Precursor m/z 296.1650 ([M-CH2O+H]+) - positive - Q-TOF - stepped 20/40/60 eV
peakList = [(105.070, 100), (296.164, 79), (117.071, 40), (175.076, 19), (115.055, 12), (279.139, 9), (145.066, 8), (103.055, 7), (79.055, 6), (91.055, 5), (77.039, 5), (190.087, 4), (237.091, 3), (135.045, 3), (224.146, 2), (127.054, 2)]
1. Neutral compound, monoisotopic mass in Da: 325.1678
2. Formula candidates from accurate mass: C12H25ClFN5O2 (+0.6 ppm), C20H23NO3 (+1.5 ppm), C15H24ClN5O (+4.2 ppm); 30 CHNOPSFCl formulas within 10 ppm
3. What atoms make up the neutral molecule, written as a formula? C20H23NO3
4. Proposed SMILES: c1(C)cccc(C2(NC(=O)c3occ4c3CCOC4)CCCC2)c1
5. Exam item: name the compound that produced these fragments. N-[1-(3-methylphenyl)cyclopentyl]-4H,6H,7H-furo[3,4-c]pyran-1-carboxamide
